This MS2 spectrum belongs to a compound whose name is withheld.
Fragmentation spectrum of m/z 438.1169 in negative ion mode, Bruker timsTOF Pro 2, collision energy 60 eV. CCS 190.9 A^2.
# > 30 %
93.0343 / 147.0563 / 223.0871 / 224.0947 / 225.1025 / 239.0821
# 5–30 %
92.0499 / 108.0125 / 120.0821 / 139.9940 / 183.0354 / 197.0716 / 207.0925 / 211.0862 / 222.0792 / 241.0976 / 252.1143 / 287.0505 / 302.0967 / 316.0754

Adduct [M-H]- -> M = 438.1169 + 1.0073 = 439.1242 Da
Mass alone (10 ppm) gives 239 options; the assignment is C19H25N3O5S2, error +1.4 ppm, RDBE 9.
Identify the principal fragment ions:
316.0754 C15H14N3O3S-, loss of C4H10O2S
302.0967 C15H16N3O2S-, loss of C4H8O3S
287.0505 C14H11N2O3S-, loss of C5H13NO2S
225.1025 C14H13N2O-, loss of C5H11NO4S2
223.0871 C14H11N2O-, loss of C5H13NO4S2
207.0925 C14H11N2-, loss of C5H13NO5S2
147.0563 C8H7N2O-, loss of C11H17NO4S2
108.0125 C2H6NO2S-, loss of C17H18N2O3S
92.0499 C6H6N-, loss of C13H18N2O5S2
Matched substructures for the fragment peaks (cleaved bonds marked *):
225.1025 *Nc1cccc(NC(=O)c2ccc(*)cc2)c1C
223.0871 *Nc1cccc(NC(=O)c2ccc(*)cc2)c1C
147.0563 *Nc1cccc(NC(*)=O)c1C
108.0125 *S(=O)(=O)NCC
This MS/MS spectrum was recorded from CCCS(=O)(=O)Nc1cccc(NC(=O)c2ccc(S(=O)(=O)NCC)cc2)c1C, which has the formula C19H25N3O5S2.
